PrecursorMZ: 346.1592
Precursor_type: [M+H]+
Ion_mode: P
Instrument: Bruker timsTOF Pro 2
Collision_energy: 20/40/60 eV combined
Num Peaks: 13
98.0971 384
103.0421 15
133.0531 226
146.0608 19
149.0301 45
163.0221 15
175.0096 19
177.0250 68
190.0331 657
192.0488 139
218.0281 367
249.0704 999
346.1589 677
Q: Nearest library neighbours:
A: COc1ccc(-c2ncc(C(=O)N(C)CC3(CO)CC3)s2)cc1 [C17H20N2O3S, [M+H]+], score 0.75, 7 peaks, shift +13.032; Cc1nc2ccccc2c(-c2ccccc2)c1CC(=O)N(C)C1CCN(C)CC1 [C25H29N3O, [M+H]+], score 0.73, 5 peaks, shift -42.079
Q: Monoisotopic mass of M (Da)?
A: 345.1511
Q: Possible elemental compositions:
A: C18H23N3O2S (+2.4 ppm), C14H23N3O7 (-4.9 ppm), C14H29ClFNO3S (-6.2 ppm), C12H23ClF3N5O (-7.0 ppm), C15H27N3O2S2 (-7.4 ppm); 58 CHNOPSFCl formulas within 10 ppm
Q: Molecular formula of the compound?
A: C18H23N3O2S
Q: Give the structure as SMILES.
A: COc1ccc(-c2ncc(C(=O)N(C)C3CCNCC3C)s2)cc1
